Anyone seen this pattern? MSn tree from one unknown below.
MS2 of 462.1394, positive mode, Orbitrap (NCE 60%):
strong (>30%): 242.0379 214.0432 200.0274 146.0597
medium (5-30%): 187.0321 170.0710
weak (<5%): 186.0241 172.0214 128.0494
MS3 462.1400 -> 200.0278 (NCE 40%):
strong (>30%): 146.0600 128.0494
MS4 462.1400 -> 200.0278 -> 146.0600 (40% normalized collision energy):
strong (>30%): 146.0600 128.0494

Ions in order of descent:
C24H21FN5O2S+ -(C14H15FN2O2)-> C10H6N3S+
{"adduct": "[M+H]+", "formula": "C24H20FN5O2S", "smiles": "O=C(CSc1nnc2ccc3ccccc3n12)N1CCC(c2noc3ccc(F)cc23)CC1"}
